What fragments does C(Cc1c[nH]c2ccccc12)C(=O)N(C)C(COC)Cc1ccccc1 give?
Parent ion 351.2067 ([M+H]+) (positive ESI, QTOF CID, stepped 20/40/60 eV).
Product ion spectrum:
77.0387	22	C6H5+
91.0544	437	C7H7+
103.0546	41	C8H7+
115.0546	21	C9H7+
117.0702	177	C9H9+
130.0657	999	C9H8N+
148.1126	161	C10H14N+
172.0761	23	C11H10NO+
180.1391	616	C11H18NO+
190.1234	139	C12H16NO+
319.1809	220	C21H23N2O+
351.2068	119	C22H27N2O2+
Ion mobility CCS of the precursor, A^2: 182.7
